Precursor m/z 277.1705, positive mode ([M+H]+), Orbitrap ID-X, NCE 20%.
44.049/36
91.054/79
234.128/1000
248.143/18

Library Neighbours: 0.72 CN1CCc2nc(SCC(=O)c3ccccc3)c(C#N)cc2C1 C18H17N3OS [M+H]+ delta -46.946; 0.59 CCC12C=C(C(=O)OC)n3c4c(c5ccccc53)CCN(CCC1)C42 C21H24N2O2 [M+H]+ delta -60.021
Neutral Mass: 276.1626
Formula: C19H20N2
Precursor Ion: C19H21N2+
Fragments: 234.128 C17H16N+, 91.054 C7H7+, 44.049 C2H6N+
Class: N-alkylindoles
Smiles: CN1CCc2c(c3ccccc3n2Cc2ccccc2)C1
Name: Mebhydrolin
